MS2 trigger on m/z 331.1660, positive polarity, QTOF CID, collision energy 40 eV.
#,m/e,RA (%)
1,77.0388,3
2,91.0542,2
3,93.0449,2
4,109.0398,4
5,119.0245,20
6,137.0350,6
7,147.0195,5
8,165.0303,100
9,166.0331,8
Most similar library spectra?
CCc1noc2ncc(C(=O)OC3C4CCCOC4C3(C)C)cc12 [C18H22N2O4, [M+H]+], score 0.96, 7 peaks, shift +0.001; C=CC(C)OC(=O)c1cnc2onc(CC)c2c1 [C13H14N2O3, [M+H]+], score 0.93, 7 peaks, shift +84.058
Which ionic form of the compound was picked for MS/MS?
[M+H]+
neutral_monoisotopic_mass:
330.1580
Q: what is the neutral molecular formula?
C18H22N2O4
Fragment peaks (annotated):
165.0303 C7H5N2O3+, 147.0195 C7H3N2O2+, 137.0350 C6H5N2O2+, 119.0245 C6H3N2O+
double_bond_equivalents:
9
2D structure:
CCOC1CC(OC(=O)c2cnc3onc(CC)c3c2)C12CCC2
Can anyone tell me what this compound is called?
3-ethoxyspiro[3.3]heptan-1-yl 3-ethyl-[1,2]oxazolo[5,4-b]pyridine-5-carboxylate
